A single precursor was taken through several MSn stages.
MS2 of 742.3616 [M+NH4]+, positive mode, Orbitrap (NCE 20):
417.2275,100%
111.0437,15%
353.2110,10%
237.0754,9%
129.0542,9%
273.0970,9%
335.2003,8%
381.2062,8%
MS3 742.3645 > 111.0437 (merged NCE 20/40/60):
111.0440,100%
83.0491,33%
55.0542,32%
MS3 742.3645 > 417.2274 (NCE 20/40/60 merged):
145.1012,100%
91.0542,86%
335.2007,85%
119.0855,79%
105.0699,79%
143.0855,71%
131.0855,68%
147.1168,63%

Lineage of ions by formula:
C36H56NO15+ -(C30H49NO13)-> C6H7O2+
C36H56NO15+ -(C12H23NO9)-> C24H33O6+
Formula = C36H52O15
Np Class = Terpenoids > Steroids > Bufadienolides
Smiles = CC1OC(OC2CCC3(C=O)C4CCC5(C)C(c6ccc(=O)oc6)CCC5(O)C4CCC3(O)C2)C(O)C(O)C1OC1OC(CO)C(O)C(O)C1O
Name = Hellebrin
